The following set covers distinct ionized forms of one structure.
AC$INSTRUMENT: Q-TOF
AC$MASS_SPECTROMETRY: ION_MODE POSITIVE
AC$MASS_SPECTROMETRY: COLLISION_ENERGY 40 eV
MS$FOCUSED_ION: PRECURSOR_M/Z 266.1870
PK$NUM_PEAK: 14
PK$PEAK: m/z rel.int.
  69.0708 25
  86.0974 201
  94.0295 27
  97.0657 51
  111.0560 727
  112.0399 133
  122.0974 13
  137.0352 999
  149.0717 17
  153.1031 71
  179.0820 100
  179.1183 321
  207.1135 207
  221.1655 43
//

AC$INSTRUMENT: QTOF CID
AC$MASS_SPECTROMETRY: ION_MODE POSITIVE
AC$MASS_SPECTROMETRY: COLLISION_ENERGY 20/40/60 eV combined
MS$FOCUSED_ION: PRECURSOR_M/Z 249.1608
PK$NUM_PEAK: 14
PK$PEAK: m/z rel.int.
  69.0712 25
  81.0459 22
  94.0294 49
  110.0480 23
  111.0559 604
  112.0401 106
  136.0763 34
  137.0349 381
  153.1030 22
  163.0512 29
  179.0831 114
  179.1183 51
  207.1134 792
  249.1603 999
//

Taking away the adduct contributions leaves 265.1797 from 266.1870 as [M+H]+, 265.1801 from 249.1608 as [M+H-NH3]+.
Question: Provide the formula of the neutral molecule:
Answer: C14H23N3O2
Question: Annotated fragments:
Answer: from the [M+H-NH3]+ precursor, 207.1134 C11H15N2O2+; 179.1183 C10H15N2O+; 179.0831 C9H11N2O2+; 137.0349 C6H5N2O2+; 111.0559 C5H7N2O+
Question: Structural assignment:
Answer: C(C)COc1cncc(NC(=O)C(C)(N)CCC)c1
